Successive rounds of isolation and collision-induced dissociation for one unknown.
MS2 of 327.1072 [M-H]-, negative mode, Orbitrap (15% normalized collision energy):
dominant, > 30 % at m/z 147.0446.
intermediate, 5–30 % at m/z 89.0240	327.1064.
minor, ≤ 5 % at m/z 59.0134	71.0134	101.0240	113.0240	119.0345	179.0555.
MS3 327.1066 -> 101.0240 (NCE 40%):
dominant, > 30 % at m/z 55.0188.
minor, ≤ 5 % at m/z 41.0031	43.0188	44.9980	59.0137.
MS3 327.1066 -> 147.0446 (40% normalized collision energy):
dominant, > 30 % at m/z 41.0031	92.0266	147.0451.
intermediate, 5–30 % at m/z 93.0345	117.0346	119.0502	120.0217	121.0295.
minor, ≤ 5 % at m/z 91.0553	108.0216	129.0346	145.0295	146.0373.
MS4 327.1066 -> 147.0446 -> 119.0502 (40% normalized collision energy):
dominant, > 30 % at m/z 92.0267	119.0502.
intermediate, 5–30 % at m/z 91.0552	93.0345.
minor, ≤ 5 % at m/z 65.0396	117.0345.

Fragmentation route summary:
C15H19O8- -(C11H14O5)-> C4H5O3-
C15H19O8- -(C6H12O6)-> C9H7O2- -(CO)-> C8H7O-
- Give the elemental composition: C15H20O8
- Is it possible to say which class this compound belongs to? Fatty acyl glycosides
- Annotation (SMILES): c1cc(O)ccc1C(=O)CCOC1OC(CO)C(O)C(O)C1O
- Common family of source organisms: Pinaceae
